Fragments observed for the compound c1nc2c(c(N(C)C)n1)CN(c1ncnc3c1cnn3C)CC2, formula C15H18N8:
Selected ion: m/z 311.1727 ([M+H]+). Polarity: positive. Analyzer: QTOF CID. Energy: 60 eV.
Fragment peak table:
80.051   0.206; 92.050   0.182; 107.061   0.203; 108.068   0.169; 118.053   0.180; 119.061   0.374
133.052   0.344; 134.072   0.178; 146.072   0.192; 147.080   0.234; 150.103   1.000; 162.103   0.463
Ion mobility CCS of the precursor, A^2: 173.3
